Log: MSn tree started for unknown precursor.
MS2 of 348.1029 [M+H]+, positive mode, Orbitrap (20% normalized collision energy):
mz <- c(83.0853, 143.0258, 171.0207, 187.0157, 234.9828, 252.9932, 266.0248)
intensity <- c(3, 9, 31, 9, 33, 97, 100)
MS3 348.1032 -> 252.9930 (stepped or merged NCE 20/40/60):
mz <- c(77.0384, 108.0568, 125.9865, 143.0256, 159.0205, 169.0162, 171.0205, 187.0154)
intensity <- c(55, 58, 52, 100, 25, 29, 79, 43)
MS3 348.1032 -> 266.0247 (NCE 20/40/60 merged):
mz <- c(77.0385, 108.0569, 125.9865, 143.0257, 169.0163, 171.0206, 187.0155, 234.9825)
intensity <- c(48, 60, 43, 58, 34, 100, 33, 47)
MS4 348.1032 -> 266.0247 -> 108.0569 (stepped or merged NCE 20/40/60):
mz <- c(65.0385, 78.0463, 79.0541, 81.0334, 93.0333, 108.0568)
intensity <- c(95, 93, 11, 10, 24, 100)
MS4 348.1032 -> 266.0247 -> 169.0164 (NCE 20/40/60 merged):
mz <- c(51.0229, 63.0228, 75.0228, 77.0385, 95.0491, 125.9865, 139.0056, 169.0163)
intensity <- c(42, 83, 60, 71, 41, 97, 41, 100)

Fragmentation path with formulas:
C15H23ClNO4S+ -(C6H10)-> C9H13ClNO4S+
{"formula": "C15H22ClNO4S", "smiles": "COc1cc(S(=O)(=O)N(C)C2CCCCC2)c(OC)cc1Cl"}
